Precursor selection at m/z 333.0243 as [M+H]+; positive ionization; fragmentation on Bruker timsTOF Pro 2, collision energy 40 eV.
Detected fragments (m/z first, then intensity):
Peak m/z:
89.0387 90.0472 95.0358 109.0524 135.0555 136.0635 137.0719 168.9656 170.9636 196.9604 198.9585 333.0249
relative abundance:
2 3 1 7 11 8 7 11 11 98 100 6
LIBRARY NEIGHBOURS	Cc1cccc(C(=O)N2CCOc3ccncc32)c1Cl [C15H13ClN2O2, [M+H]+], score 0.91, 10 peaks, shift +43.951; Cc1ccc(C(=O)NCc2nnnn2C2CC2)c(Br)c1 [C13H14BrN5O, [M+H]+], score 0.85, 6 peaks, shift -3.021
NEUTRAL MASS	332.0160
FORMULA	C15H13BrN2O2
PRECURSOR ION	C15H14BrN2O2+
FRAGMENTS	196.9604 C8H6BrO+; 168.9656 C7H6Br+; 137.0719 C7H9N2O+; 136.0635 C7H8N2O+; 135.0555 C7H7N2O+
RDBE	10
SMILES	Cc1ccc(C(=O)N2CCOc3ccncc32)c(Br)c1
